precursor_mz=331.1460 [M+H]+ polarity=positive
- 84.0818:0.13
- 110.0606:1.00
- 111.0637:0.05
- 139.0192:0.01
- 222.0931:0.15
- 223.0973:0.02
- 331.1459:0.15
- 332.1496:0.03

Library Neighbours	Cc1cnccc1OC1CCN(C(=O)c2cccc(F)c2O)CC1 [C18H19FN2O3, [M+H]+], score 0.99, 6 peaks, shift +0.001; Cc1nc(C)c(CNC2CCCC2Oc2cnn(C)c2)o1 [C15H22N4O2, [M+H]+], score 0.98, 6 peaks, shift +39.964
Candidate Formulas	C18H19FN2O3 (+2.3 ppm), C11H27N2O5PS (+2.7 ppm), C13H20ClFN6O (+4.9 ppm); 59 CHNOPSFCl formulas within 10 ppm
Formula	C18H19FN2O3
Fragments	222.0931 C12H13FNO2+; 110.0606 C6H8NO+; 84.0818 C5H10N+
Diagnostic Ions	84.0818 = tetrahydropyridinium (piperidine type)
Groups	amide, phenol, benzene ring, pyridine, piperidine, aryl fluoride
Smiles	Cc1cnccc1OC1CCN(C(=O)c2c(O)cccc2F)CC1
Instrument	Bruker timsTOF Pro 2
Collision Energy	20 eV
Ccs	182.6
